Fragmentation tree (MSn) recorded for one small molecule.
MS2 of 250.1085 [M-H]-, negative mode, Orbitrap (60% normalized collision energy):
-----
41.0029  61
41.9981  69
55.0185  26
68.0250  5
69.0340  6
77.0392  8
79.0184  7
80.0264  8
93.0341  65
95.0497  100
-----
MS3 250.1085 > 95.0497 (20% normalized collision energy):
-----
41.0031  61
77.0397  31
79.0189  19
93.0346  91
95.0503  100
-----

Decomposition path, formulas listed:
C13H16NO4- -(C7H9NO3)-> C6H7O-
Q: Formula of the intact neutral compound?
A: C13H17NO4
Q: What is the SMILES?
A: Cc1cc(C)c(C(=O)N2CCC(C)(C(=O)O)C2)o1
Q: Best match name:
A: 1-(3,5-dimethylfuran-2-carbonyl)-3-methylpyrrolidine-3-carboxylic acid
